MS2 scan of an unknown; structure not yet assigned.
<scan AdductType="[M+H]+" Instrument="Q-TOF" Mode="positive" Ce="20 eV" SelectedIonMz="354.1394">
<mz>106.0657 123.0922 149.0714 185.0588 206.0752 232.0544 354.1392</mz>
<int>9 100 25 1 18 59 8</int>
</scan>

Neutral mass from [M+H]+: 354.1394 - 1.0073 = 353.1321 Da.
We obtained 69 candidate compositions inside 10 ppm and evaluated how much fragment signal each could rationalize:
C13H14F3N9 -0.9 ppm, 100%
C18H19N5OS +3.1 ppm, 100%
C14H19N5O6 -4.0 ppm, 100%
C10H15F4N9O -4.1 ppm, 100%
C20H17F2N3O -5.2 ppm, 100%
The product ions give C18H19N5OS and C13H14F3N9 the same support; formula: C18H19N5OS (+3.1 ppm, RDBE 12).
Peak-by-peak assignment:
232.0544 C11H10N3OS+, loss of C7H10N2
206.0752 C10H12N3S+, loss of C8H8N2O
149.0714 C8H9N2O+, loss of C10H11N3S
123.0922 C7H11N2+, loss of C11H9N3OS
106.0657 C7H8N+, loss of C11H12N4OS
Fragment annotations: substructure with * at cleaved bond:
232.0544 *C(=O)Nc1c(SC)cnn1-c1ccccc1
206.0752 *Nc1c(SC)cnn1-c1ccccc1
149.0714 *C(=O)NCc1cccc(C)n1
123.0922 *NCc1cccc(C)n1
Which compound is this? 1-[(6-methylpyridin-2-yl)methyl]-3-[4-(methylsulfanyl)-1-phenyl-1H-pyrazol-5-yl]urea, C18H19N5OS, SMILES CSc1cnn(-c2ccccc2)c1NC(=O)NCc1cccc(C)n1.
